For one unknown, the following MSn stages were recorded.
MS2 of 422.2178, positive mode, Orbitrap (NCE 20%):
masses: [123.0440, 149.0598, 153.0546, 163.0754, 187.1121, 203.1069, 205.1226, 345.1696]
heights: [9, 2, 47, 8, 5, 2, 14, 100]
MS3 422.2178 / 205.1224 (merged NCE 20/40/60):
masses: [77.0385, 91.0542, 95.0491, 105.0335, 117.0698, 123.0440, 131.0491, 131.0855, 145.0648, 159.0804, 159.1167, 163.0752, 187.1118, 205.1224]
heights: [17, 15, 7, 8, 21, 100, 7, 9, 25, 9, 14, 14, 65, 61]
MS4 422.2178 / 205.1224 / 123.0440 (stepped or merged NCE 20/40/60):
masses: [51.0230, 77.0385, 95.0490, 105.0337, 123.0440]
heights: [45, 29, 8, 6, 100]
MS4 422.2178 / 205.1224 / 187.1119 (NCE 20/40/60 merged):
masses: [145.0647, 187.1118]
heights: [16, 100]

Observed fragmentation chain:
C22H32NO7+, minus C9H15NO5 gives C13H17O2+, minus C6H10 gives C7H7O2+
C22H32NO7+, minus C9H15NO5 gives C13H17O2+, minus H2O gives C13H15O+
{"adduct": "[M+NH4]+", "formula": "C22H28O7", "class": "Phenylpropanoids and polyketides > Diarylheptanoids > Linear diarylheptanoids", "smiles": "COc1cc(CCC(CCCCc2ccc(O)c(O)c2)OC(C)=O)cc(O)c1O"}
